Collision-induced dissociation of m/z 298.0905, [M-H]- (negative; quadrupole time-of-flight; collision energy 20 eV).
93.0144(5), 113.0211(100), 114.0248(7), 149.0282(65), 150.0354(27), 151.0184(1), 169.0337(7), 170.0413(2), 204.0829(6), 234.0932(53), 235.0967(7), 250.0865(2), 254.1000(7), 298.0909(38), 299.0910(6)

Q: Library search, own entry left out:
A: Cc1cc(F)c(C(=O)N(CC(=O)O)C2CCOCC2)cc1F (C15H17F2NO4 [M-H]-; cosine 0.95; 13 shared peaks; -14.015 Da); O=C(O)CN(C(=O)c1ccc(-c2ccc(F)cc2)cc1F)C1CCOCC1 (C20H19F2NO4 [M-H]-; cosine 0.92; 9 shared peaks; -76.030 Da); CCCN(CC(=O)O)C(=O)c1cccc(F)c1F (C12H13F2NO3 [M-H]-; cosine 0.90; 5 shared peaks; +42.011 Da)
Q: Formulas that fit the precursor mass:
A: C9H13N7O5 (-0.1 ppm), C14H15F2NO4 (+2.9 ppm), C14H16ClF2N3 (-7.7 ppm), C7H12F3N7O3 (+8.0 ppm); 38 CHNOPSFCl formulas within 10 ppm
Q: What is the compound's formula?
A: C14H15F2NO4
Q: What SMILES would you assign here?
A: O=C(O)CN(C(=O)c1cc(F)ccc1F)C1CCOCC1
